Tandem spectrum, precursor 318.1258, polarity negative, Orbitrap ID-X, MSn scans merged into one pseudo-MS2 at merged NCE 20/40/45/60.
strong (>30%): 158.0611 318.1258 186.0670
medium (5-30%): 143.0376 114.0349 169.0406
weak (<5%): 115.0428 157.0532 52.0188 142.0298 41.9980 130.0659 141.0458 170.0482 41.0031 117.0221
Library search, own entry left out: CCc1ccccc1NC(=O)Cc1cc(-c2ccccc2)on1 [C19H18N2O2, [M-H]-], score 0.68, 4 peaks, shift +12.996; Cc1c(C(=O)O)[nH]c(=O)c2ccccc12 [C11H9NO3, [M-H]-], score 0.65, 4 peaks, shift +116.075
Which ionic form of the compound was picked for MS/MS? [M-H]-
What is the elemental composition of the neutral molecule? C19H17N3O2
Which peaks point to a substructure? 41.9980 = cyanate
What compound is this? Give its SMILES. O=C(CCc1ccccc1)NN=Cc1ccc2cccc(O)c2n1
What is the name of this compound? N'-((8-Hydroxy-2-quinolinyl)methylene)-3-phenylpropanohydrazide
